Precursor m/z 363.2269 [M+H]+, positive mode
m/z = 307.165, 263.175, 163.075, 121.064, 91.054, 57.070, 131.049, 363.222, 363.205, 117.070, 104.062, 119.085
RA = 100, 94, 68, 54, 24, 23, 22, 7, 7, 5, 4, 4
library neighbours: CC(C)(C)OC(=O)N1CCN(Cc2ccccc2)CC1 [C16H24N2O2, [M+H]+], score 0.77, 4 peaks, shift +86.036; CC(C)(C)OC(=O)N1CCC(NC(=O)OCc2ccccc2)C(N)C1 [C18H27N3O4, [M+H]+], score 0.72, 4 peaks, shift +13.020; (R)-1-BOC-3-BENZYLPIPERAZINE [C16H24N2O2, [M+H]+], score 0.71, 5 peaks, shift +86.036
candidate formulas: C15H31ClN6O2 (-0.2 ppm), C18H32F2N2OS (-2.0 ppm), C20H30N2O4 (-2.6 ppm), C19H33F2O2P (+2.8 ppm), C18H29F3N2O2 (+4.2 ppm); 15 CHNOPSFCl formulas within 5 ppm
formula: C20H30N2O4
fragments: 307.165 C16H23N2O4+; 263.175 C15H23N2O2+; 163.075 C10H11O2+; 131.049 C9H7O+; 121.064 C8H9O+; 117.070 C9H9+; 91.054 C7H7+; 57.070 C4H9+
groups: ester, methoxy, tertiary amine, carbamate, benzene ring, piperazine
smiles: COC(=O)Cc1ccc(CN2CCN(C(=O)OC(C)(C)C)C(C)C2)cc1
instrument: Orbitrap ID-X
collision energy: merged NCE 15/20/60
